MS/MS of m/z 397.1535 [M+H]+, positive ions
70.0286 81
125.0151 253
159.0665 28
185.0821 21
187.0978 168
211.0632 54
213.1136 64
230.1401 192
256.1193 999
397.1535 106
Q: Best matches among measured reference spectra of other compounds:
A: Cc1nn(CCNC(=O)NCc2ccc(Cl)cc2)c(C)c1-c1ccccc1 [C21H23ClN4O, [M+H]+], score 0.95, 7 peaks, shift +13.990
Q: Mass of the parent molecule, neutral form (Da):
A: 396.1465
Q: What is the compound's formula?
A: C20H21ClN6O
Q: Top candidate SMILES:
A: O=C(NCCn1nc(-c2cnccn2)cc1C1CC1)NCc1ccc(Cl)cc1
Q: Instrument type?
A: Orbitrap ID-X
Q: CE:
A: NCE 15/20/60 merged
